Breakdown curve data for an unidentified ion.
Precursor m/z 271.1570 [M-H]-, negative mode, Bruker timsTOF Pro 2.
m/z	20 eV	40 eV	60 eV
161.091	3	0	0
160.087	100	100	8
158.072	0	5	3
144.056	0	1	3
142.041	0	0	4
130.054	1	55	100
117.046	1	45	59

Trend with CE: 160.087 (C9H10N3-) dominant early, 130.054 (C8H6N2-) dominant late.
Major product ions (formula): 160.087 C9H10N3-; 130.054 C8H6N2-; 117.046 C7H5N2-. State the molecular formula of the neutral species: C15H20N4O. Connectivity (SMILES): CN(Cc1nc2ccccc2[nH]1)C(=O)NC1CCCC1. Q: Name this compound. 3-[(1H-1,3-benzodiazol-2-yl)methyl]-1-cyclopentyl-3-methylurea.
